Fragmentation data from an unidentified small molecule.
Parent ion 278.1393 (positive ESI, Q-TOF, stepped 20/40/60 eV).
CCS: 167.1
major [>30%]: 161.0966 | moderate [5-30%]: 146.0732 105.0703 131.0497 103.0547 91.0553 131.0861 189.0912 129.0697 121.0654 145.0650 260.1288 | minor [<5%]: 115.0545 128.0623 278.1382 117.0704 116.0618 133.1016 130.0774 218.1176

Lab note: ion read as [M+H]+, so M = 278.1393 - 1.0073 = 277.1320 Da.
Entry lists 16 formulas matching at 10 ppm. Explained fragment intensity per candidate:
C15H19NO4 +2.2 ppm, 100%
C13H16FN5O -6.7 ppm, 98%
C8H16FN7O3 +7.8 ppm, 95%
C15H20ClN3 -9.2 ppm, 94%
Candidate C15H19NO4 preferred (+2.2 ppm, RDBE 7); candidates such as C13H16FN5O achieve the same coverage only with more heteroatom kinds.
The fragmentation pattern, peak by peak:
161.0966 C11H13O+, loss of C4H7NO3
146.0732 C10H10O+, loss of C5H10NO3
131.0861 C10H11+, loss of C5H9NO4
131.0497 C9H7O+, loss of C6H13NO3
105.0703 C8H9+, loss of C7H11NO4
103.0547 C8H7+, loss of C7H13NO4
91.0553 C7H7+, loss of C8H13NO4
The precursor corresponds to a C15H19NO4 species with structure C1(C(=O)NCCC(=O)O)(c2ccc(C)c(OC)c2)CC1.
A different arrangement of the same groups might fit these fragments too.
